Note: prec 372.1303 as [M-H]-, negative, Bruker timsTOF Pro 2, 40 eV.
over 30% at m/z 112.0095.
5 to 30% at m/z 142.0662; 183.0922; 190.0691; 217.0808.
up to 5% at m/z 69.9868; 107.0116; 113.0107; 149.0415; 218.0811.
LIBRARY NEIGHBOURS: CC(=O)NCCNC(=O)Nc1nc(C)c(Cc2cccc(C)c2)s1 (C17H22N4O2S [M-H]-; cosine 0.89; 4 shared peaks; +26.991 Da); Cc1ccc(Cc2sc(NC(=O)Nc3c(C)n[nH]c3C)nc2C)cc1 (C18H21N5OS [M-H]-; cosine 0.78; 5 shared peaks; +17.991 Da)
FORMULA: C18H20FN5OS
GROUPS: urea; benzene ring; pyrazole; thiazole
SMILES: Cc1cccc(Cc2sc(NC(=O)Nc3cnn(CCF)c3)nc2C)c1
